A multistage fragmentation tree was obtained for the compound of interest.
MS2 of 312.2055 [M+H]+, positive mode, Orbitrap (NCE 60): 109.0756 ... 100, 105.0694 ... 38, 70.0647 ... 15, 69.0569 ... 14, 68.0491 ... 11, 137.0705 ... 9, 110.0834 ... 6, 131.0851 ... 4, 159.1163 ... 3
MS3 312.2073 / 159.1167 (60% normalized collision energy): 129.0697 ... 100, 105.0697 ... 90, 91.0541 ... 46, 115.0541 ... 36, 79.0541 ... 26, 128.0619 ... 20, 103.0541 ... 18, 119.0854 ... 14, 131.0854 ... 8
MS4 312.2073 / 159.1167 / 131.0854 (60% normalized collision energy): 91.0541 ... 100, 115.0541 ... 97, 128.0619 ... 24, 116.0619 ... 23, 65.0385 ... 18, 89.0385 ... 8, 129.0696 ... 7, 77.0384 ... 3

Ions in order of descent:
C19H26N3O+, minus C7H11N3O gives C12H15+, minus C2H4 gives C10H11+
formula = C19H25N3O
smiles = c1(C)n[nH]c(C)c1CC(=O)N1CCCC1Cc1ccccc1C
